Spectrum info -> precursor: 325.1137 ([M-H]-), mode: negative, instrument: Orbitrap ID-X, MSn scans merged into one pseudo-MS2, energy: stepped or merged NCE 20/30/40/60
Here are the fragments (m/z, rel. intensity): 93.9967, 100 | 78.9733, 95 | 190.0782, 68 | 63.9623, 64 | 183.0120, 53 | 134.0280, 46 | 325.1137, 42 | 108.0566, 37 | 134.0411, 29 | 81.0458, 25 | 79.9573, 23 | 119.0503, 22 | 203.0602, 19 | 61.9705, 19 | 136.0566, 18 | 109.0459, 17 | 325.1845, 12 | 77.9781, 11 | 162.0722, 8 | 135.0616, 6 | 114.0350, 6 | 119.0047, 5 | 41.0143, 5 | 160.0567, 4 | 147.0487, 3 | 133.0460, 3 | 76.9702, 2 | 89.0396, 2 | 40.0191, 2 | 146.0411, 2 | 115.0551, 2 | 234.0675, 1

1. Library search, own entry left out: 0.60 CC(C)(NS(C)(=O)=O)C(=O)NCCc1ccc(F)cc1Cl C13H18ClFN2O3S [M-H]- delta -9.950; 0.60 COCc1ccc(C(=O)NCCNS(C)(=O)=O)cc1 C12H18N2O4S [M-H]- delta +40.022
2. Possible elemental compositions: C14H19FN4O2S (-0.9 ppm), C18H24Cl2O (+1.7 ppm), C15H25Cl2FO2 (-1.8 ppm), C14H16F6N2 (-2.4 ppm); 24 CHNOPSFCl formulas within 5 ppm
3. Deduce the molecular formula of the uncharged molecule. C14H19FN4O2S
4. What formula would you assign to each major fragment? 203.0602 C6H11N4O2S-, 190.0782 C10H9FN3-, 134.0280 C4H8NO2S-, 108.0566 C5H6N3-, 93.9967 CH4NO2S-, 78.9733 HNO2S-, 63.9623 O2S-, 61.9705 NOS-
5. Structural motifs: sulfonamide, benzene ring, aryl fluoride
6. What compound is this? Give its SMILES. Cc1cc(F)ccc1Cn1cc(C(C)(C)NS(C)(=O)=O)nn1
